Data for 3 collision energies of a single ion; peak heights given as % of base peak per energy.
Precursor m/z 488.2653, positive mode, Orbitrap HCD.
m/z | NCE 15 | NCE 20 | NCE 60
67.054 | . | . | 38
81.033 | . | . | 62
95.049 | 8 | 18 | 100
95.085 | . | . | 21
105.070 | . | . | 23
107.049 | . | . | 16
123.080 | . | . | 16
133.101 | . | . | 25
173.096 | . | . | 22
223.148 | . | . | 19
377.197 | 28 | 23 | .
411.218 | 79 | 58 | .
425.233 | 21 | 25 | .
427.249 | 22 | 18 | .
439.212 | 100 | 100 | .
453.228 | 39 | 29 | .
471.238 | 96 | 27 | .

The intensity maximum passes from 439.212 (C26H31O6+) at low energy to 95.049 (C6H7O+) at high energy.
- Precursor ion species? [M+NH4]+
- Assign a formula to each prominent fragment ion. 471.238 C27H35O7+; 453.228 C27H33O6+; 439.212 C26H31O6+; 427.249 C26H35O5+; 425.233 C26H33O5+; 411.218 C25H31O5+; 377.197 C21H29O6+; 223.148 C17H19+
- Assigned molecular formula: C27H34O7
- What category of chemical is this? Prenol lipids / Triterpenoids
- What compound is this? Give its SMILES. O=C1CC23OC4CC(=O)C(C)(C)C(CC(=O)OC)C4(C)C(CCC2(C)C(c2ccoc2)O1)C3=C
- Substance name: Methyl angolensate
- Family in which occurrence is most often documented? Meliaceae
